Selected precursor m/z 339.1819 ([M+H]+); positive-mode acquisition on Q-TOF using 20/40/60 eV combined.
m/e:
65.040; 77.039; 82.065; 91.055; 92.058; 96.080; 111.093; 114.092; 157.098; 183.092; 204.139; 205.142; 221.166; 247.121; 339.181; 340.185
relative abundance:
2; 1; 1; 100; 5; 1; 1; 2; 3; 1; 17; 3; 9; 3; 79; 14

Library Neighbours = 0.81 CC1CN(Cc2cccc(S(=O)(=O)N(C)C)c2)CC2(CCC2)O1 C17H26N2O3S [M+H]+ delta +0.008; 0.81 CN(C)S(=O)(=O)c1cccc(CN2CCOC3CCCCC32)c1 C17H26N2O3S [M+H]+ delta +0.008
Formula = C19H22N4O2
Fragments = 221.166 C13H21N2O+; 204.139 C13H18NO+; 91.055 C7H7+
Smiles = N#Cc1c[nH]c(C(=O)NC2CN(Cc3ccccc3)CCC2CO)c1
Name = N-[1-benzyl-4-(hydroxymethyl)piperidin-3-yl]-4-cyano-1H-pyrrole-2-carboxamide
